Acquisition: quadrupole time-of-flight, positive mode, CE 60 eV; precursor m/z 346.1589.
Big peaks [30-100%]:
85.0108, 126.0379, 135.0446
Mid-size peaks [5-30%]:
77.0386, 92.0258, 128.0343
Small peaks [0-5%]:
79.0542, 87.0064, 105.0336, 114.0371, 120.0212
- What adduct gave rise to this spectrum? [M+H]+
- The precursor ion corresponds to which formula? C18H24N3O2S+
- Which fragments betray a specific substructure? 135.0446 = methylenedioxybenzyl or methoxybenzoyl; 105.0336 = benzoyl; 77.0386 = phenyl
- Formula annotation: C18H23N3O2S
- What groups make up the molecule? amide; methoxy; tertiary amine; benzene ring; piperazine; thiazole
- Compound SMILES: COc1ccccc1C(=O)N1CCN(Cc2sc(C)nc2C)CC1
